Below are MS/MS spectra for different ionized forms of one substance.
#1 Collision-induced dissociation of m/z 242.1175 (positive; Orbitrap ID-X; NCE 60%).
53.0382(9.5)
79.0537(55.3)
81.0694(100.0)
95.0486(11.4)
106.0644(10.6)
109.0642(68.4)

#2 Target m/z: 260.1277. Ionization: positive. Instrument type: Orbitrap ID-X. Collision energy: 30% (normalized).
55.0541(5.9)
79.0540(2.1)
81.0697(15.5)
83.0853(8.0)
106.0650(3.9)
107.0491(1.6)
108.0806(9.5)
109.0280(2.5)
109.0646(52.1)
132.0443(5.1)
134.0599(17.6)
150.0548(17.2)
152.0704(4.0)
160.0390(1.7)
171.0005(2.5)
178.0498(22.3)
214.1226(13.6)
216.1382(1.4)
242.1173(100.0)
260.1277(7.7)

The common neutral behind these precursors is 259.1208 from 242.1175 as [M+H-H2O]+; 259.1204 from 260.1277 as [M+H]+.
Proposed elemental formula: C15H17NO3. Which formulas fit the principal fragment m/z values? from the [M+H]+ precursor, 242.1173 C15H16NO2+, 178.0498 C9H8NO3+, 150.0548 C8H8NO2+, 134.0599 C8H8NO+, 109.0646 C7H9O+. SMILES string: C(=O)(Nc1ccc(C)c(C(=O)O)c1)C1C2CCCC21.
